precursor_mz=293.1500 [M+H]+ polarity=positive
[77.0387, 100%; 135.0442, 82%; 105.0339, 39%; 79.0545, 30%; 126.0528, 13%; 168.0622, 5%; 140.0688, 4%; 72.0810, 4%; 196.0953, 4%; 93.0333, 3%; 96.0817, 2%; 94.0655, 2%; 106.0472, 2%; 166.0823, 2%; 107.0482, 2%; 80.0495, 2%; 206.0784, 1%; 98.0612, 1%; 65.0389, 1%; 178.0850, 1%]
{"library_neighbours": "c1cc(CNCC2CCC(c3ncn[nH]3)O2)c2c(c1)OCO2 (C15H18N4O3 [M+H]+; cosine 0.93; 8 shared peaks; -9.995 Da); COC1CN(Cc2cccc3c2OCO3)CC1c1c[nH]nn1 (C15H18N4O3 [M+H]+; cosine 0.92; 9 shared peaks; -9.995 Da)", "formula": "C15H20N2O4", "groups": "amide, alcohol, tertiary amine, benzene ring, piperidine", "smiles": "OC1(CC(N)=O)CCCN(Cc2cccc3c2OCO3)C1", "name": "2-{1-[(1,3-dioxaindan-4-yl)methyl]-3-hydroxypiperidin-3-yl}acetamide", "instrument": "Bruker timsTOF Pro 2", "collision_energy": "60 eV", "ccs": "163.0"}
